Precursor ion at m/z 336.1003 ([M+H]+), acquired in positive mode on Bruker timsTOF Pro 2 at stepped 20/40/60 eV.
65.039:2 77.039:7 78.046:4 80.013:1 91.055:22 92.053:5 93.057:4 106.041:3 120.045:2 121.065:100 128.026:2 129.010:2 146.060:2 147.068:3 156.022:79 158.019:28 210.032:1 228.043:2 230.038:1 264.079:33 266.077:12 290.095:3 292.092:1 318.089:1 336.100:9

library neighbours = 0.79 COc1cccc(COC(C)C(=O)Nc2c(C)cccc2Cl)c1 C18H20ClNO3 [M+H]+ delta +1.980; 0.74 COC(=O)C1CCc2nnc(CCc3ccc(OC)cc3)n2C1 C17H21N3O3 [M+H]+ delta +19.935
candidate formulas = C17H18ClNO4 (+1.8 ppm), C9H23FN3O3PS2 (+8.3 ppm), C13H14ClN7O2 (+9.8 ppm); 77 CHNOPSFCl formulas within 10 ppm
formula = C17H18ClNO4
precursor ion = C17H19ClNO4+
smiles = CC(OCc1cccc(OC)c1)C(=O)Nc1ccc(O)c(Cl)c1
